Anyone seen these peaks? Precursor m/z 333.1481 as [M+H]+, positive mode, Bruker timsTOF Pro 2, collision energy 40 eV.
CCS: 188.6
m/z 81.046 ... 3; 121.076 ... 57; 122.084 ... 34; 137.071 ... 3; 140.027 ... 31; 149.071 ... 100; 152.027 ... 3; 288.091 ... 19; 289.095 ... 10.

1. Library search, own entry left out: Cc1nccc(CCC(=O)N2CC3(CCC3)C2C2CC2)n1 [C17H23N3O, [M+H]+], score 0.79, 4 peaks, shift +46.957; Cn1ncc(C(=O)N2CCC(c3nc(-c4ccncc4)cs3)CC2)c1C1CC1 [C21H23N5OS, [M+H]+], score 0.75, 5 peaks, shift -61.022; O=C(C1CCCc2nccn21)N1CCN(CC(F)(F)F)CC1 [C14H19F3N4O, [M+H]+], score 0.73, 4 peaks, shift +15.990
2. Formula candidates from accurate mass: C10H20F4N6S (+0.6 ppm), C17H21ClN4O (+1.3 ppm), C16H21N4O2P (+1.8 ppm), C12H26FO7P (+2.4 ppm), C15H17FN6O2 (+3.4 ppm); 60 CHNOPSFCl formulas within 10 ppm
3. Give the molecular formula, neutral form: C17H21ClN4O
4. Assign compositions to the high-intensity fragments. 288.091 C15H15ClN3O+; 149.071 C8H9N2O+; 140.027 C7H7ClN+; 122.084 C7H10N2+; 121.076 C7H9N2+
5. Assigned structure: c1c(NC(=O)C2CCc3nccn3C2)ccc(CN(C)C)c1Cl
